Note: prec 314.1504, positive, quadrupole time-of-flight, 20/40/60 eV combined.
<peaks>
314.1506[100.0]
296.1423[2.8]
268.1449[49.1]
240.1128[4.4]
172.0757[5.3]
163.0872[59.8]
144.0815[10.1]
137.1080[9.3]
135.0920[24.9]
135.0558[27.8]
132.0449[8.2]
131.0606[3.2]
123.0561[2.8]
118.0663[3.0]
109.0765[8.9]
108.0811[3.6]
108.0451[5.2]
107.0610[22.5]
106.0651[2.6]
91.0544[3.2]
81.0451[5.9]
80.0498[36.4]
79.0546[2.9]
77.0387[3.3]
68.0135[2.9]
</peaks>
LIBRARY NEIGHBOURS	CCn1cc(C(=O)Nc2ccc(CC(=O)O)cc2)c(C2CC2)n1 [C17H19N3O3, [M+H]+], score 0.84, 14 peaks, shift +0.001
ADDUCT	[M+H]+
CANDIDATE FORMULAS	C17H19N3O3 (+1.5 ppm), C14H20FN3O4 (-2.1 ppm), C11H21F2N3O5 (-5.8 ppm); 34 CHNOPSFCl formulas within 10 ppm
FORMULA	C17H19N3O3
RDBE	10
GROUPS	carboxylic acid; amide; benzene ring; pyrazole
SMILES	c1c(CC(=O)O)cccc1NC(=O)c1cn(CC)nc1C1CC1
